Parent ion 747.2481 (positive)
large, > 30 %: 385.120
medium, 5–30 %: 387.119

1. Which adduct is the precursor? [2M+Na]+
2. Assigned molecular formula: C18H22N2O4S
3. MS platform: Bruker timsTOF Pro 2
4. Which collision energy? 20/40/60 eV combined
5. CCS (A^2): 257.6
